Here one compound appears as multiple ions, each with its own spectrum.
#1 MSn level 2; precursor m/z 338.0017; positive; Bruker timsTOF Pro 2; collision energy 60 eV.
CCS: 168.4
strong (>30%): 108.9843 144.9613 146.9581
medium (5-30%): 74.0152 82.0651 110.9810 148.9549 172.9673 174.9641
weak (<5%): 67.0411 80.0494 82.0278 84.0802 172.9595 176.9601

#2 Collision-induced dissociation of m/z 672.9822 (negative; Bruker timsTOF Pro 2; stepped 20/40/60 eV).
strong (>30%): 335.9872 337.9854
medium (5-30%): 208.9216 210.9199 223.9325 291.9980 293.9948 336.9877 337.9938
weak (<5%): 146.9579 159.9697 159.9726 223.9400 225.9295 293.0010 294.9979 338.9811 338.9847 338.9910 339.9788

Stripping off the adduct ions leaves 336.9944 from 338.0017 as [M+H]+, 336.9947 from 672.9822 as [2M-H]-.
Write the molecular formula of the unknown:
C12H13Cl2NO4S
Determine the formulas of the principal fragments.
from the [2M-H]- precursor, 335.9872 C12H12Cl2NO4S-; 291.9980 C11H12Cl2NO2S-
Any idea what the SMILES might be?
C1CN(S(=O)(=O)c2cc(Cl)cc(Cl)c2)CCC1C(=O)O
